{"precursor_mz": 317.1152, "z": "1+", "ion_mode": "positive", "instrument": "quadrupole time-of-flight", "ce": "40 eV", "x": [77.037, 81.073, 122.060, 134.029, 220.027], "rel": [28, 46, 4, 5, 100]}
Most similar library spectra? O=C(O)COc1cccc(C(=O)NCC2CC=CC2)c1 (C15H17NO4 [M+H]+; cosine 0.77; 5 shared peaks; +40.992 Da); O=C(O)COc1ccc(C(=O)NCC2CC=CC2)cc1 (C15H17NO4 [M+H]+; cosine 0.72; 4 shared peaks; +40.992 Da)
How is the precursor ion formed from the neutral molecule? [M+H-CH3OH]+
Possible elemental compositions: C17H21ClN4O2 (-3.3 ppm), C9H23Cl2FN8O (-4.2 ppm), C23H16N4 (-9.6 ppm); 84 CHNOPSFCl formulas within 10 ppm
Give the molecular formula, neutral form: C17H21ClN4O2
Elemental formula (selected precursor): C16H18ClN4O+
Assign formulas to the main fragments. 220.027 C10H7ClN3O+; 122.060 C7H8NO+; 77.037 C6H5+
Inferred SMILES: COC(C)(CNC(=O)Nc1ccn(-c2ccc(Cl)cc2)n1)C1CC1
